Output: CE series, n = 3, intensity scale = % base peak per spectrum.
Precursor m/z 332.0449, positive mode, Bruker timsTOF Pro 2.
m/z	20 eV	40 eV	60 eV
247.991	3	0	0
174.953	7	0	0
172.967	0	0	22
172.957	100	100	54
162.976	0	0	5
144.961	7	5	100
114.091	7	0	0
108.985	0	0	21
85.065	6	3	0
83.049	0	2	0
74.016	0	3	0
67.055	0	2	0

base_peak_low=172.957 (C7H3Cl2O+); base_peak_high=144.961 (C6H3Cl2+)
- What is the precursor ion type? [M+H]+
- Formula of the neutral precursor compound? C14H15Cl2NO4
- Please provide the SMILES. O=C(O)CN(C(=O)c1cccc(Cl)c1Cl)C1CCOCC1
